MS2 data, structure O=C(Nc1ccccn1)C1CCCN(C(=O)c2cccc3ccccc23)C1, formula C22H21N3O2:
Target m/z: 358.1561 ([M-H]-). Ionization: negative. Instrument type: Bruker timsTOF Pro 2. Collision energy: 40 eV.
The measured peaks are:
93.046	100	C5H5N2-
106.031	3	C6H4NO-
127.055	26	C10H7-
149.071	2	C8H9N2O-
221.084	2	C15H11NO-
236.110	6	C16H14NO-
264.102	5	C17H14NO2-
Collision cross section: 195.8
